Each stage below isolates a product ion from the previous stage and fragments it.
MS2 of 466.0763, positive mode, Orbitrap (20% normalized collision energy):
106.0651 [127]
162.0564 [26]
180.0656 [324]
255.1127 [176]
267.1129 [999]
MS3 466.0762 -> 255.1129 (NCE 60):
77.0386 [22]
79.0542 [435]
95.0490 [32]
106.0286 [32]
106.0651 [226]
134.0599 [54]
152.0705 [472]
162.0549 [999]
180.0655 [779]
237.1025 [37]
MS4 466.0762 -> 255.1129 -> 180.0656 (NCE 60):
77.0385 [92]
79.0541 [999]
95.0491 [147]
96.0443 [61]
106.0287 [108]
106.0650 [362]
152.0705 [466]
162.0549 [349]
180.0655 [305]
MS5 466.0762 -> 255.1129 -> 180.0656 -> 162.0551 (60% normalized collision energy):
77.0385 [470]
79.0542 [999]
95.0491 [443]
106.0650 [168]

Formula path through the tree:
C23H21BrN3O3+ -(C8H6BrNO)-> C15H15N2O2+
Adduct	[M+H]+
Formula	C23H20BrN3O3
Smiles	O=C(NCc1ccc(NC(=O)c2cc3c([nH]c2=O)CCC3)cc1)c1ccc(Br)cc1
